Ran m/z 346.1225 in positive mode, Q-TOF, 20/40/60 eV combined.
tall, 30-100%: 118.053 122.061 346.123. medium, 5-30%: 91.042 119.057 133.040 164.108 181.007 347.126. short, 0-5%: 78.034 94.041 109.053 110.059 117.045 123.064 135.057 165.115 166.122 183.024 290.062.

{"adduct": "[M+H]+", "precursor_ion": "C17H20N3O3S+", "fragments": "122.061 C7H8NO+; 118.053 C7H6N2+; 91.042 C6H5N+", "formula": "C17H19N3O3S", "rdbe": "10", "smiles": "CC(C)CN(c1cccc(O)c1)S(=O)(=O)c1c[nH]c2ncccc12"}
